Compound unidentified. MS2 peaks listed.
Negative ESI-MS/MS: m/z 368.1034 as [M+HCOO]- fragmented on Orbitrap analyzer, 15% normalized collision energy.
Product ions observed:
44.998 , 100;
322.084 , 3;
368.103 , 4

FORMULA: C13H17N5O3S
SMILES: Cn1nnnc1-c1cccc(S(=O)(=O)N2CCC(CO)C2)c1
